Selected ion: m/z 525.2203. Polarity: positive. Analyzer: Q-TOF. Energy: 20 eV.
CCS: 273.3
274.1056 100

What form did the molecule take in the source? [2M+Na]+
Neutral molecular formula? C13H17NO4
Can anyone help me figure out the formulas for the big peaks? 274.1056 C13H17NNaO4+
